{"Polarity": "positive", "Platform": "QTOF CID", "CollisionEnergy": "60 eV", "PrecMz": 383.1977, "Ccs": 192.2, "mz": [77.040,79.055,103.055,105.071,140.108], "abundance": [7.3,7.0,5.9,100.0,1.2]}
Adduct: [M+H]+
Formula: C22H26N2O4
Smiles: Cc1cccc(Cn2cccc(C(=O)N3CCCCC3CCC(=O)O)c2=O)c1
